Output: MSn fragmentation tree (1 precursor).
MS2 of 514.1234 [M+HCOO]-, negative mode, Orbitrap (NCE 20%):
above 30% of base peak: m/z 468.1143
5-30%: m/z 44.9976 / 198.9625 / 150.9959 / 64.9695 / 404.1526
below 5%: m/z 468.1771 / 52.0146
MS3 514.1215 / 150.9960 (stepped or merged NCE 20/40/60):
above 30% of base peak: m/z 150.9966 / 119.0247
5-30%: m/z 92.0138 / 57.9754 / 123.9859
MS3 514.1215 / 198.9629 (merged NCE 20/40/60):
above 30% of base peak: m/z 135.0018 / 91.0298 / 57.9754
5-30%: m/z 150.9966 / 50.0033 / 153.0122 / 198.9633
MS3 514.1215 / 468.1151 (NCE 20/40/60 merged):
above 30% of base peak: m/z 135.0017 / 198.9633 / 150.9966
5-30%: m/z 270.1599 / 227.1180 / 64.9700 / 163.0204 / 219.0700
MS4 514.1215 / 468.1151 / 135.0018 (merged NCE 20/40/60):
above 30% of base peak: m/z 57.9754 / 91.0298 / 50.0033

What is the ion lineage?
C23H24N5O5S2-, minus CH2O2 gives C22H22N5O3S2-, minus C16H19N3O3S gives C6H3N2S-
{"formula": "C22H23N5O3S2", "smiles": "O=C(CCCc1c[nH]c2ccccc12)N1CCN(S(=O)(=O)c2cccc3nsnc23)CC1"}
